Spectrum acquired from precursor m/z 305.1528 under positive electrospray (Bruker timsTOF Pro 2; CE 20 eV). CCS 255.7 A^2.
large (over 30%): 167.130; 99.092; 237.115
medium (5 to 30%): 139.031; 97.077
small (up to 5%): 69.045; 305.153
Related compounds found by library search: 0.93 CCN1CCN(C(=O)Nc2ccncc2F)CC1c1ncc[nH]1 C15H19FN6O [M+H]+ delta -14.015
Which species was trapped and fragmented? [M+H]+
Formula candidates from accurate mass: C14H17FN6O (+2.4 ppm), C14H25FN2S2 (+4.0 ppm), C9H23F2N4O3P (-6.8 ppm); 30 CHNOPSFCl formulas within 10 ppm
Which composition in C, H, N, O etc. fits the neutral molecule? C14H17FN6O
functional_groups: tertiary amine; urea; pyridine; piperazine; imidazole; aryl fluoride
SMILES: CN1CCN(C(=O)Nc2ccncc2F)CC1c1ncc[nH]1
